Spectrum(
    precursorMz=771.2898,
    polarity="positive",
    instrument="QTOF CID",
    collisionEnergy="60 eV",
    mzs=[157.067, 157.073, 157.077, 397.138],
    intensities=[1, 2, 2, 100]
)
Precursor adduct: [2M+Na]+
Deduce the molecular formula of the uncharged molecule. C20H18N6O2
Rings/DBs: 15
What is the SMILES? O=C(CCc1nc(-c2ccccn2)no1)NCc1cnn(-c2ccccc2)c1
Identify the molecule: N-[(1-phenyl-1H-pyrazol-4-yl)methyl]-3-[3-(pyridin-2-yl)-1,2,4-oxadiazol-5-yl]propanamide
